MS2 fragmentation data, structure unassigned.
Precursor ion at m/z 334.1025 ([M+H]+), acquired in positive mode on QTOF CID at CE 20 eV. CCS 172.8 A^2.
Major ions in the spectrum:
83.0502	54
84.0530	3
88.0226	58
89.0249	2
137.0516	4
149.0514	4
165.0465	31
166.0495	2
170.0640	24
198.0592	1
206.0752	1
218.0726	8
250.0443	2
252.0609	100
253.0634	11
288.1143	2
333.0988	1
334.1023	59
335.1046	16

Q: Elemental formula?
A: C16H16FN3O2S
Q: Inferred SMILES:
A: O=C(C1CCC1)N1CSCC1c1nc(-c2ccccc2F)no1
